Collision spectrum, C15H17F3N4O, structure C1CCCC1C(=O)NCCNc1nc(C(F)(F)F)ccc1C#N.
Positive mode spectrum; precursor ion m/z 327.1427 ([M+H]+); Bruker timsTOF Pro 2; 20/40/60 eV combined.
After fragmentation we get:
69.070 100 C5H9+
97.065 45 C6H9O+
140.107 40 C8H14NO+
174.046 9 C9H5FN3+
194.053 12 C9H6F2N3+
214.059 87 C9H7F3N3+
231.086 96 C9H10F3N4+
327.144 38 C15H18F3N4O+
